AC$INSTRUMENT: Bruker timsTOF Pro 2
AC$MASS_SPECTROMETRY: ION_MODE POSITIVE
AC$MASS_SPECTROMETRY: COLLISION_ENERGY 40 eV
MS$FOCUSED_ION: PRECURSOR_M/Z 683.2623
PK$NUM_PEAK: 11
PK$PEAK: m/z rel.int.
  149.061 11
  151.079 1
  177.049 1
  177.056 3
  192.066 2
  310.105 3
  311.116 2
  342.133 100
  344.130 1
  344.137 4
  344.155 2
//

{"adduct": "[2M+H]+", "formula": "C19H19NO5", "fragments": "342.133 C19H20NO5+, 310.105 C18H16NO4+, 149.061 C9H9O2+", "smiles": "COC(=O)c1ccc(CNC(=O)c2ccc3c(c2)OCCCO3)cc1", "name": "methyl 4-{[(3,4-dihydro-2H-1,5-benzodioxepin-7-yl)formamido]methyl}benzoate"}
